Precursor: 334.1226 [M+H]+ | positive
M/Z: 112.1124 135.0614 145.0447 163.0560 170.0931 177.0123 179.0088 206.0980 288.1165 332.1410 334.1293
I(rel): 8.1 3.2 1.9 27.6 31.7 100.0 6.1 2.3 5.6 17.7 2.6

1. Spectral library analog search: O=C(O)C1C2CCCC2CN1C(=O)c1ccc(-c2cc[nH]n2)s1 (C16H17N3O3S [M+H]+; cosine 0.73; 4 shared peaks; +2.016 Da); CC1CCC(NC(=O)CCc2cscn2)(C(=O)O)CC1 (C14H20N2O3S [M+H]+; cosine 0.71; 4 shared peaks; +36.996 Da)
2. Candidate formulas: C8H21ClFN7O2S (+1.0 ppm), C16H19N3O3S (+1.8 ppm), C10H20N7O2PS (+4.9 ppm), C12H19N3O8 (-5.7 ppm), C16H16FN3O4 (+8.5 ppm); 68 CHNOPSFCl formulas within 10 ppm
3. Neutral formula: C16H19N3O3S
4. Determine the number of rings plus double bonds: 9
5. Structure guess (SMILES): c1c[nH]nc1-c1ccc(C(=O)NC(C(=O)O)C2CCCCC2)s1
6. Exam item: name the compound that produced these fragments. 2-cyclohexyl-2-{[5-(1H-pyrazol-3-yl)thiophen-2-yl]formamido}acetic acid
7. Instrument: Bruker timsTOF Pro 2
8. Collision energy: 20 eV
9. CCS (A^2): 180.1
